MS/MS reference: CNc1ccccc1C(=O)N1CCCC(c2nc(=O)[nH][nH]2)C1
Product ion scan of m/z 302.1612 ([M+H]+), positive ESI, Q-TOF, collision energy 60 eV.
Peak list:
140.082:6[C6H10N3O+] 134.060:47[C8H8NO+] 132.045:12[C8H6NO+] 116.050:76[C8H6N+] 106.066:68[C7H8N+] 105.034:6[C7H5O+] 91.055:64[C7H7+] 89.039:11[C7H5+] 79.055:43[C6H7+] 77.039:100[C6H5+] 65.039:2[C5H5+]
Ion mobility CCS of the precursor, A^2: 162.4
